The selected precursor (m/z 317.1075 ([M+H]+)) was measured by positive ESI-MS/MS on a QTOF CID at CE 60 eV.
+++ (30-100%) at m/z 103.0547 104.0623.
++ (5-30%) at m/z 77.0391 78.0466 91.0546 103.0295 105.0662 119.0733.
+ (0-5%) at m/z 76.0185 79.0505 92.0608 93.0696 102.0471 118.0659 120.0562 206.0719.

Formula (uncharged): C15H16N4O2S. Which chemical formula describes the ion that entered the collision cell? C15H17N4O2S+. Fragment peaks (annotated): 104.0623 C8H8+, 103.0547 C8H7+, 78.0466 C6H6+. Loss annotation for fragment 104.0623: C7H9N4O2S. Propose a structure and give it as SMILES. CNS(=O)(=O)Cc1ccc(CNc2ccc(C#N)cn2)cc1.
